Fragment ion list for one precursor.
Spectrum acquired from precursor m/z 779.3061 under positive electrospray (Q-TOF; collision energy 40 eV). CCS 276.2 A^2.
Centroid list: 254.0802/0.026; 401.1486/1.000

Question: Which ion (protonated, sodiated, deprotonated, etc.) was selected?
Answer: [2M+Na]+
Question: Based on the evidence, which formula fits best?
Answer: C22H22N2O4
Question: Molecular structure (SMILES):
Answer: CC(=O)N1C=Cc2ccccc2C1CC(=O)NC(Cc1ccccc1)C(=O)O
Question: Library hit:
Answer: 2-[2-(2-acetyl-1,2-dihydroisoquinolin-1-yl)acetamido]-3-phenylpropanoic acid
